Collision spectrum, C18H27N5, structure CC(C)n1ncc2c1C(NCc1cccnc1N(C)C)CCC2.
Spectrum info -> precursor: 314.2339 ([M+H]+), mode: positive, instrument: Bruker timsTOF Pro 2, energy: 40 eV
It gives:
121.077 999 = C7H9N2+
163.124 456 = C10H15N2+
135.092 218 = C8H11N2+
94.066 52 = C6H8N+
92.050 44 = C6H6N+
CCS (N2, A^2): 173.6
